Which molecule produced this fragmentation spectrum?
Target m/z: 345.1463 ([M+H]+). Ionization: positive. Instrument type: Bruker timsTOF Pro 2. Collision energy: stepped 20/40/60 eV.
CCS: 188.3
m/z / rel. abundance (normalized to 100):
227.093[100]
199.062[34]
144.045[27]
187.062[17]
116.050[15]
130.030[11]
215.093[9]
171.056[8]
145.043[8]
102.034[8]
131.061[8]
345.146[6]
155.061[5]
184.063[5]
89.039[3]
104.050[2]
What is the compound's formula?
C19H16N6O
Elucidated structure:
CCn1c(=O)c2ccccc2n2c(CNc3ccc(C#N)cc3)nnc12
